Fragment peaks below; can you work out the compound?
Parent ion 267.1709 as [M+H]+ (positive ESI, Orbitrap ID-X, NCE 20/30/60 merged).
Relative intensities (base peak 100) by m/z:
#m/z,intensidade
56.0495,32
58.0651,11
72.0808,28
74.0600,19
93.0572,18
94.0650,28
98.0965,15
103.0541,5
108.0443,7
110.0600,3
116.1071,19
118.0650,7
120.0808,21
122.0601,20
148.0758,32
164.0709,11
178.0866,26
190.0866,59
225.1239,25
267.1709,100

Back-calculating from [M+H]+, 267.1709 - 1.0073 yields a neutral mass of 266.1636 Da.
The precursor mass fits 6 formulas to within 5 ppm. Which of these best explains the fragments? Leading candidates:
C7H22N8OS -0.4 ppm, 63%
C11H23FN2O4 -2.1 ppm, 32%
C14H22N2O3 +2.2 ppm, 85%
C12H24F2N2S +3.0 ppm, 29%
A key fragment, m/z 148.0758, matches C9H10NO+ derived from C14H22N2O3 and has no counterpart in C7H22N8OS.
Most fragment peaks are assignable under C14H22N2O3, so it is kept (+2.2 ppm, RDBE 5).
Product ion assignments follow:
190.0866 C11H12NO2+, loss of C3H11NO
148.0758 C9H10NO+, loss of C5H13NO2
94.0650 C6H8N+, loss of C8H15NO3
72.0808 C4H10N+, loss of C10H13NO3
56.0495 C3H6N+, loss of C11H17NO3
Conclusion: practolol, C14H22N2O3, O=C(C)Nc1ccc(OCC(O)CNC(C)C)cc1.
